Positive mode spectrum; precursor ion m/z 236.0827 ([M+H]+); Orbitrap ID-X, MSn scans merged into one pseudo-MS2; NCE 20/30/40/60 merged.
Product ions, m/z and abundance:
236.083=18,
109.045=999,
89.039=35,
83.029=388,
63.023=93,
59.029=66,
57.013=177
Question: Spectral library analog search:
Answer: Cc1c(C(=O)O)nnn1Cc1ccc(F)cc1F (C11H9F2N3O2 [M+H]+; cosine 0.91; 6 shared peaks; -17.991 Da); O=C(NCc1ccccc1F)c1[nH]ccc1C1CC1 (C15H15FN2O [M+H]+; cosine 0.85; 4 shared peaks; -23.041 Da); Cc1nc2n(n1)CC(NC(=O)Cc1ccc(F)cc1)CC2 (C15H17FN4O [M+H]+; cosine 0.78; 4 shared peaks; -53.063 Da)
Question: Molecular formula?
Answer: C11H10FN3O2
Question: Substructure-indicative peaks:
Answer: 109.045 = fluorobenzyl
Question: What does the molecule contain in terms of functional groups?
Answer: carboxylic acid, benzene ring, aryl fluoride
Question: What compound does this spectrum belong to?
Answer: 1-(4-fluorobenzyl)-5-methyl-1H-1,2,3-triazole-4-carboxylic acid
Question: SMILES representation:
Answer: Cc1c(C(=O)O)nnn1Cc1ccc(F)cc1
